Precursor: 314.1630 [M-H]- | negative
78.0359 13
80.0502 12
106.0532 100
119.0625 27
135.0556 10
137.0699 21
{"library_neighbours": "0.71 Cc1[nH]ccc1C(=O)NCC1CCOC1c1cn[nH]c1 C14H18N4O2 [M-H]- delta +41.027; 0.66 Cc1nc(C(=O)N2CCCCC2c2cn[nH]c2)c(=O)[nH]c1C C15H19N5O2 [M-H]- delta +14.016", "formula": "C16H21N5O2", "smiles": "C1CC(CNC(=O)c2cnccc2N(C)C)C(c2cn[nH]c2)O1", "instrument": "Bruker timsTOF Pro 2", "collision_energy": "60 eV", "ccs": "173.6"}
